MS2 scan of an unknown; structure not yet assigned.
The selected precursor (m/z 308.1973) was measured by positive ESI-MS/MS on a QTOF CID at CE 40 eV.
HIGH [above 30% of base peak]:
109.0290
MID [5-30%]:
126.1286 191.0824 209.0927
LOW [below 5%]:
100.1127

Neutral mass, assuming [M+H]+: 308.1973 - 1.0073 = 307.1900 Da.
At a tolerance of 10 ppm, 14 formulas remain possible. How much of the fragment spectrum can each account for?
C9H25N9OS -0.8 ppm, 100%
C16H25N3O3 +1.4 ppm, 100%
C13H26FN3O4 -2.3 ppm, 100%
Tied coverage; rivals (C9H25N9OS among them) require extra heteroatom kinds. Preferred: C16H25N3O3, +1.4 ppm, RDBE 6.
Explaining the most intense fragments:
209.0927 C10H13N2O3+, loss of C6H13N
191.0824 C10H11N2O2+, loss of C6H15NO
126.1286 C8H16N+, loss of C8H10N2O3
109.0290 C6H5O2+, loss of C10H21N3O
Interpreted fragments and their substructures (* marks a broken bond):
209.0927 *CCNC(=O)CNC(=O)c1ccoc1C
126.1286 *CCN1CCCCC1C
109.0290 *C(=O)c1ccoc1C
Match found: C16H25N3O3 / Cc1occc1C(=O)NCC(=O)NCCN1CCCCC1C
